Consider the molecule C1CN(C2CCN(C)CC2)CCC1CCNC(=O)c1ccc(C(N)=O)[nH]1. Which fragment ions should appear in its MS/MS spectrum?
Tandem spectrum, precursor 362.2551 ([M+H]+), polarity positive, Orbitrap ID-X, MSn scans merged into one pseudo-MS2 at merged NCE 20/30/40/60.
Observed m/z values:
42.034 = 6 | 44.049 = 4 | 55.054 = 22 | 70.065 = 23 | 96.081 = 4 |
98.096 = 100 | 195.149 = 3 | 226.228 = 19 | 345.228 = 7 | 362.255 = 26
